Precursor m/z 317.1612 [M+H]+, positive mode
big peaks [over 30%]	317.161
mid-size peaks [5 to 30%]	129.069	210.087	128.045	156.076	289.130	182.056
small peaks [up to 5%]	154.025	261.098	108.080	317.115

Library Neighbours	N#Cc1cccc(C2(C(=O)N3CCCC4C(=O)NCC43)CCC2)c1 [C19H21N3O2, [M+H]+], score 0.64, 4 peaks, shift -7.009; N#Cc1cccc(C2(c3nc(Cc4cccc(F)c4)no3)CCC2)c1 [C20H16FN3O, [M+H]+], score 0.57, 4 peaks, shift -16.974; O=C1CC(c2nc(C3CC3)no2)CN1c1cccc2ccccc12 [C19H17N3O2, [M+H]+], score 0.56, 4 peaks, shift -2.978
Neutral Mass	316.1535
Candidate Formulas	C16H20N4O3 (+1.2 ppm), C12H25FO8 (+1.8 ppm), C13H27ClF2N2S (-3.9 ppm); 18 CHNOPSFCl formulas within 5 ppm
Formula	C16H20N4O3
Rdbe	9
Smiles	CCOc1ncc(NC(=O)Nc2ccccc2C)c(OCC)n1
Instrument	Orbitrap ID-X
Collision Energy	NCE 20%
